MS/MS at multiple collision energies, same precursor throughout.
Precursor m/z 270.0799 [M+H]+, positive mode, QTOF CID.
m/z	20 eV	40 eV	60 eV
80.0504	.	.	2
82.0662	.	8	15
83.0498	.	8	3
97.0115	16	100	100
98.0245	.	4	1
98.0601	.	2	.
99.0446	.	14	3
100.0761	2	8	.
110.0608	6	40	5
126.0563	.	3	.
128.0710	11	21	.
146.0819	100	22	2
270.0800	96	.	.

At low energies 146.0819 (C6H12NO3+) dominates the spectrum; 97.0115 (C5H5S+) does so at high energies.
{"fragments": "146.0819 C6H12NO3+, 128.0710 C6H10NO2+, 110.0608 C6H8NO+, 99.0446 C5H7O2+, 97.0115 C5H5S+, 82.0662 C5H8N+", "formula": "C12H15NO4S", "smiles": "O=C(Cc1ccsc1)N1CCC(O)(C(=O)O)CC1", "name": "4-hydroxy-1-[2-(thiophen-3-yl)acetyl]piperidine-4-carboxylic acid"}
